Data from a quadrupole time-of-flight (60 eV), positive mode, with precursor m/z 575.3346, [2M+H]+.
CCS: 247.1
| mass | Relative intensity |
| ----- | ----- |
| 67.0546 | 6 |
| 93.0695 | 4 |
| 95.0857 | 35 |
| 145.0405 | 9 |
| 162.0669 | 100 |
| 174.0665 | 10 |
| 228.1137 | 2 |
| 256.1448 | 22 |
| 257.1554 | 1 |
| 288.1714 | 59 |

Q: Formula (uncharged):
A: C16H21N3O2
Q: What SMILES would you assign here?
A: C1CCC1(CCOC)CNc1nc2ccccc2c(=O)[nH]1
